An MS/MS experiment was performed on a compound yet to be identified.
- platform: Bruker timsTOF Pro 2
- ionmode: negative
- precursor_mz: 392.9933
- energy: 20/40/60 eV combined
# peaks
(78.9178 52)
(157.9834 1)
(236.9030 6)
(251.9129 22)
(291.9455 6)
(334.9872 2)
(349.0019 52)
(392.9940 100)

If [M-H]- is correct, the neutral compound is 392.9933 + 1.0073 = 394.0006 Da.
Elemental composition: C13H16BrFN2O4S, +1.9 ppm, RDBE 6.
Observed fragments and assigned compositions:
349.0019 C12H15BrFN2O2S-, loss of carbon dioxide (CO2)
291.9455 C9H8BrFNO2S-, loss of C4H7NO2
236.9030 C6H3BrFO2S-, loss of C7H12N2O2
78.9178 Br-, loss of C13H15FN2O4S; bromide
Formula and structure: C13H16BrFN2O4S; S(=O)(=O)(NC1CCN(CC(=O)O)CC1)c1ccc(F)c(Br)c1
